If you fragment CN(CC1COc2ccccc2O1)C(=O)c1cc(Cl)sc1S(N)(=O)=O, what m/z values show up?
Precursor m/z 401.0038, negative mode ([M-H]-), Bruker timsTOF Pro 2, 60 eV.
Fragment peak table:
STRONG [> 30 %] at m/z 109.029 77.965 108.021 80.980.
MEDIUM [5–30 %] at m/z 159.953 78.972 105.974.
WEAK [≤ 5 %] at m/z 173.979 81.034.
CCS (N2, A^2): 196.2
